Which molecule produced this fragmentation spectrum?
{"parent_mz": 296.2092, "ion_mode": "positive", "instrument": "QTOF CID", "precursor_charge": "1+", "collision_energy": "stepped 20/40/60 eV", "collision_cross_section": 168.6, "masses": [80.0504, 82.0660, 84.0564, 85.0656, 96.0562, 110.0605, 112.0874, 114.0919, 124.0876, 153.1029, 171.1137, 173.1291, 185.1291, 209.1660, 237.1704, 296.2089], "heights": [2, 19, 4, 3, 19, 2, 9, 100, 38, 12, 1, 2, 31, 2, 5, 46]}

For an [M+H]+ ion, the uncharged species has mass 296.2092 - 1.0073 = 295.2019 Da.
How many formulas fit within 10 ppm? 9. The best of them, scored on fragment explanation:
C11H26FN5O3 -0.2 ppm, 66%
C12H30N3O3P -1.9 ppm, 45%
C14H25N5O2 +3.7 ppm, 100%
C9H23F2N9 -8.6 ppm, 53%
Fragments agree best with C14H25N5O2, which has 5 rings plus double bonds and a +3.7 ppm error.
Assigned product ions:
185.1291 C9H17N2O2+, loss of C5H9N3
153.1029 C8H13N2O+, loss of C6H13N3O
124.0876 C6H10N3+, loss of C8H16N2O2
114.0919 C6H12NO+, loss of C8H14N4O
112.0874 C5H10N3+, loss of C9H16N2O2
96.0562 C4H6N3+, loss of C10H20N2O2
82.0660 C5H8N+, loss of C9H18N4O2
Candidate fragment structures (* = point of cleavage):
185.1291 *CN1CCCC1(COC)C(=O)NC
153.1029 *CN1CCCC1(C*)C(=O)NC
124.0876 *Cc1c(C)nnn1CC
114.0919 *N1CCCC1(*)COC
The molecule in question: 1-[(1-ethyl-4-methyl-1H-1,2,3-triazol-5-yl)methyl]-2-(methoxymethyl)-N-methylpyrrolidine-2-carboxamide (C14H25N5O2), SMILES CCn1nnc(C)c1CN1CCCC1(COC)C(=O)NC.
